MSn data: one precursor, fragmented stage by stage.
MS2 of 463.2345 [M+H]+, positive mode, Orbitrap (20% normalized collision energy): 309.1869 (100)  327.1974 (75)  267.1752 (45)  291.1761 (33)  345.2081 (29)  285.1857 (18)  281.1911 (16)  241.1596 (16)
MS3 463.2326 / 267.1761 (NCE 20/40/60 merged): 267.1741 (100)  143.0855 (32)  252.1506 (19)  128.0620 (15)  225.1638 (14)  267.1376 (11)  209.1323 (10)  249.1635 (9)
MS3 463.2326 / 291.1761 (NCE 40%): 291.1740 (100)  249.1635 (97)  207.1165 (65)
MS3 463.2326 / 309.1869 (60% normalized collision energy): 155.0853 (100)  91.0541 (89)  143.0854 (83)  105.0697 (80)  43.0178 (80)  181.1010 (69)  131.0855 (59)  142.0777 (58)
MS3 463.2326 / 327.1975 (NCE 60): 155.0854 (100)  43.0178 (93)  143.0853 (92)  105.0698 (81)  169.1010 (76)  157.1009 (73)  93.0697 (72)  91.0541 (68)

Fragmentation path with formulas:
C25H35O8+, minus C6H12O7 gives C19H23O+
C25H35O8+, minus C4H12O7 gives C21H23O+
C25H35O8+, minus C4H10O6 gives C21H25O2+
C25H35O8+, minus C4H8O5 gives C21H27O3+
{"formula": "C25H34O8", "class": "Pregnane steroids", "name": "hydrocortisone hemisuccinate", "smiles": "CC12CCC(=O)C=C1CCC1C2C(O)CC2(C)C1CCC2(O)C(=O)COC(=O)CCC(=O)O"}
